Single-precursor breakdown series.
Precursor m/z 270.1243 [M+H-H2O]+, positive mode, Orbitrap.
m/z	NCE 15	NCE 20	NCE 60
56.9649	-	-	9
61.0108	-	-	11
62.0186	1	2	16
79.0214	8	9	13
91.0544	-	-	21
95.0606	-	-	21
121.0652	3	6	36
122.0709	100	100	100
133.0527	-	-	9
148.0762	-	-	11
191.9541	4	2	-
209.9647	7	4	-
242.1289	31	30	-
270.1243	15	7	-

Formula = C15H17N3O3
Smiles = c1c(OC)cccc1C(O)C(=O)N1CCc2cn[nH]c2C1
